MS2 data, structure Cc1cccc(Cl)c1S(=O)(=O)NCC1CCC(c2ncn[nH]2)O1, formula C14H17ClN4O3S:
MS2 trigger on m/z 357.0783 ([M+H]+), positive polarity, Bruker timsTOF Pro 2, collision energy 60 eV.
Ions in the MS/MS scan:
(125.016;100) [C7H6Cl+]
(89.039;26) [C7H5+]
(99.000;16)
(108.056;10) [C5H6N3+]
(122.072;9) [C6H8N3+]
(134.072;8)
(133.064;8)
(98.036;6) [C3H4N3O+]
(96.057;6) [C4H6N3+]
(83.049;6) [C5H7O+]
(80.051;5) [C5H6N+]
(120.057;5)
(82.041;4) [C3H4N3+]
(95.061;3) [C5H7N2+]
(92.051;3)
(110.072;3) [C5H8N3+]
(135.067;3) [C6H7N4+]
(105.046;3)
(141.011;2)
(132.057;2)
